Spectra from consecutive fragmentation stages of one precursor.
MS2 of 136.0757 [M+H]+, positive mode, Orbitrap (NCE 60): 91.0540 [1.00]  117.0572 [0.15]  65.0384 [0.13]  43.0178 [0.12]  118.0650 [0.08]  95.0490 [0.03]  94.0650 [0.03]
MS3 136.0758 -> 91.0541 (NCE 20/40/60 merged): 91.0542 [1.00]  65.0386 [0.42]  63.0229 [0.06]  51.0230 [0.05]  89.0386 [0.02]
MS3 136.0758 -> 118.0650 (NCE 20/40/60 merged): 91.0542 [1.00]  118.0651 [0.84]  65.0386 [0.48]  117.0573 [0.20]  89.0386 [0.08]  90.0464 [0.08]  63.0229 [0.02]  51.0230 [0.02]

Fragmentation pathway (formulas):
C8H10NO+ -(CH3NO)-> C7H7+
C8H10NO+ -(H2O)-> C8H8N+
- Identify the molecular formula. C8H9NO
- Likely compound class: Organic oxygen compounds > Organooxygen compounds > Carbonyl compounds
- Predicted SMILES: CC(=O)c1ccccc1N
- Record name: 2'-Aminoacetophenone
